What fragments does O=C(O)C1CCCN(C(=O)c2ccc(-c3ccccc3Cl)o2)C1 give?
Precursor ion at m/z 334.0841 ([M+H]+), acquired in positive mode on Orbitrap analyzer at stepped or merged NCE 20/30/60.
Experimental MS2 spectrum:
84.0807, 5 C5H10N+
94.0651, 9 C6H8N+
112.0756, 4 C6H10NO+
128.0705, 3 C6H10NO2+
138.0550, 2 C7H8NO2+
149.0152, 100 C9H6Cl+
156.0654, 3 C7H10NO3+
174.0761, 4
205.0052, 85 C11H6ClO2+
288.0790, 4 C16H15ClNO2+
316.0735, 18 C17H15ClNO3+
334.0838, 16 C17H17ClNO4+
